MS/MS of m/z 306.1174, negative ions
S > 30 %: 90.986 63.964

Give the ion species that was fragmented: [M-H]-. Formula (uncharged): C16H21NO3S. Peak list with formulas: 90.986 C2H3O2S-; 63.964 O2S-. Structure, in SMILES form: O=C(NCC1CCCc2ccccc21)C1CCS(=O)(=O)C1. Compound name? 1,1-dioxo-N-[(1,2,3,4-tetrahydronaphthalen-1-yl)methyl]-1lambda6-thiolane-3-carboxamide. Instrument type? Bruker timsTOF Pro 2. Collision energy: 40 eV. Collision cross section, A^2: 176.4.
